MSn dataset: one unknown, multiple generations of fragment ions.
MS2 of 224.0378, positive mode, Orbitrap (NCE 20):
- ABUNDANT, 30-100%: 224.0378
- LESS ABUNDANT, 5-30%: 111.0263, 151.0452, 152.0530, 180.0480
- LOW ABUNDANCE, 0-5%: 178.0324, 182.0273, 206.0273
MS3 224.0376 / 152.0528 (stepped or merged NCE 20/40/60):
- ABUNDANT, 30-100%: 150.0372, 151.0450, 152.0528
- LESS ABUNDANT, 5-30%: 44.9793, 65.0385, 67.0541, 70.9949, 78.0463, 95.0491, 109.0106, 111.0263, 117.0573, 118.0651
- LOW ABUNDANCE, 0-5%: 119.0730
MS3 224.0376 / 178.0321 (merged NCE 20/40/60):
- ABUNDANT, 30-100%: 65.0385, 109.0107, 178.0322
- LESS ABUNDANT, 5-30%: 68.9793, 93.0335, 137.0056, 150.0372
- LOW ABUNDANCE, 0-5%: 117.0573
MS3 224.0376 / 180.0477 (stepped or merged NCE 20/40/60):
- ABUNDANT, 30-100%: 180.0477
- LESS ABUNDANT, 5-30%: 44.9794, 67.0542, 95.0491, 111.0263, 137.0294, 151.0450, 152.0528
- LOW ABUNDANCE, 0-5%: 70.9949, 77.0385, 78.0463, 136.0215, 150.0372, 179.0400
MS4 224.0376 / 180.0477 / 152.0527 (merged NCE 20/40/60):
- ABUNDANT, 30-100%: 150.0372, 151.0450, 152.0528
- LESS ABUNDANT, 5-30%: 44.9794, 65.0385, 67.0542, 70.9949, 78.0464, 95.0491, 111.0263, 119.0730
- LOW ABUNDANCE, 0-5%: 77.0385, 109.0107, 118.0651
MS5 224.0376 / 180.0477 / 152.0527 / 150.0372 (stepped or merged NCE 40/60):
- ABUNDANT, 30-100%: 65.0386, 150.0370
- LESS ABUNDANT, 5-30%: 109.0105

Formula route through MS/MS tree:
C10H10NO3S+, minus C2O3 gives C8H10NS+
C10H10NO3S+, minus CH2O2 gives C9H8NOS+
C10H10NO3S+, minus CO2 gives C9H10NOS+, minus CO gives C8H10NS+, minus H2 gives C8H8NS+
ADDUCT	[M+H]+
FORMULA	C10H9NO3S
SMILES	Cc1nc(-c2cc(C(=O)O)oc2C)cs1
